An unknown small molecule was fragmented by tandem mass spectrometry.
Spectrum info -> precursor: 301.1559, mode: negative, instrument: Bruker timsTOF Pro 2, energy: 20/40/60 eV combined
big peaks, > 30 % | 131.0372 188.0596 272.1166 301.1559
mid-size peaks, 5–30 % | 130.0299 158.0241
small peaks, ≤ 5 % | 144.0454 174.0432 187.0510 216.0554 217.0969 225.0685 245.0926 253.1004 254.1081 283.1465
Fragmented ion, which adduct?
[M-H]-
Elemental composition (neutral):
C17H22N2O3
Canonical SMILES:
CCOc1ccc2cc(C(=O)N3CC(O)C(CC)C3)[nH]c2c1
